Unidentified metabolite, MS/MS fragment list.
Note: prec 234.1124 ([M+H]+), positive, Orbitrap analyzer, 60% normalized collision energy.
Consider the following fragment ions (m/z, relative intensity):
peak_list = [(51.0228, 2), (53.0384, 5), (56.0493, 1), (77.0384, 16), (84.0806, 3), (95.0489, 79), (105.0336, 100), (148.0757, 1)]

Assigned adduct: [M+H]+. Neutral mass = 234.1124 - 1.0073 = 233.1051 Da.
There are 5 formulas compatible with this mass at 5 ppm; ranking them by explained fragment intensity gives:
C13H15NO3 -0.3 ppm, 100%
C7H16N5O2P +4.1 ppm, 52%
C6H15N7OS -3.2 ppm, 51%
C8H16ClN5O +3.4 ppm, 44%
The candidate C13H15NO3 wins on explained fragment intensity; error -0.3 ppm, RDBE 7.
Product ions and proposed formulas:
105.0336 C7H5O+, loss of C6H11NO2; benzoyl
95.0489 C6H7O+, loss of C7H9NO2
84.0806 C5H10N+, loss of C8H6O3; tetrahydropyridinium (piperidine type)
77.0384 C6H5+, loss of C7H11NO3; phenyl
53.0384 C4H5+, loss of C9H11NO3
Portions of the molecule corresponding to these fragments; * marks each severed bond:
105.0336 *C(=O)c1ccccc1
84.0806 *C1CCCN(*)C1
77.0384 *c1ccccc1
The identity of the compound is O=C(O)C1CCCN(C(=O)c2ccccc2)C1, formula C13H15NO3.
